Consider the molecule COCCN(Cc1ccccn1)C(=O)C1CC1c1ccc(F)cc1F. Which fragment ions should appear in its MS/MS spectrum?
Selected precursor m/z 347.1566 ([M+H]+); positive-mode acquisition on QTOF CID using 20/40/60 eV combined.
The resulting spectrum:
133.045 34
135.092 33
153.052 43
163.036 49
167.119 77
181.047 45
315.131 40
347.157 100
